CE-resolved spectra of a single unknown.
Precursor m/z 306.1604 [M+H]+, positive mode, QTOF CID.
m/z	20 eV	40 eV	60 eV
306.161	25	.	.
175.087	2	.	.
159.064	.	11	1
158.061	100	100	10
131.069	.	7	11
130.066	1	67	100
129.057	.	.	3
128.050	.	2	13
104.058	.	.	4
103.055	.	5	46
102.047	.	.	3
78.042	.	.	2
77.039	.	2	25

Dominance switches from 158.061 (C10H8NO+) to 130.066 (C9H8N+) across the collision energy range.
{"fragments": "158.061 C10H8NO+; 130.066 C9H8N+; 128.050 C9H6N+; 103.055 C8H7+; 77.039 C6H5+", "formula": "C19H19N3O", "smiles": "Cn1ccc2c(C(=O)N3CCCC3c3ccccn3)cccc21"}
